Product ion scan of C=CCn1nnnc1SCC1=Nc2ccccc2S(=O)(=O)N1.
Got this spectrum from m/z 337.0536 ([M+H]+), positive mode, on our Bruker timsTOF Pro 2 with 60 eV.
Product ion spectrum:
119.0611 (999)
92.0503 (855)
96.0036 (441)
117.0581 (380)
136.0226 (221)
138.0018 (204)
123.0145 (199)
77.0395 (176)
153.9782 (174)
90.0470 (160)
131.0612 (138)
102.0348 (138)
